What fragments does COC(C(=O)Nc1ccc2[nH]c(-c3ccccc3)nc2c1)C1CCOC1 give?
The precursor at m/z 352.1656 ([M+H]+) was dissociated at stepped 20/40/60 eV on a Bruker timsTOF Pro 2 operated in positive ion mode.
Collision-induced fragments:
(352.1674 100%) / (292.1450 69%) /
(236.0829 21%) / (194.0842 13%) /
(222.1033 9%) / (210.1028 9%) /
(209.0953 9%) / (246.1035 9%) /
(193.0765 6%) / (220.0878 5%) /
(260.1188 5%) / (248.1187 4%) /
(208.0892 4%) / (262.1343 3%) /
(266.0931 3%) / (133.0402 3%)
CCS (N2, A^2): 195.0
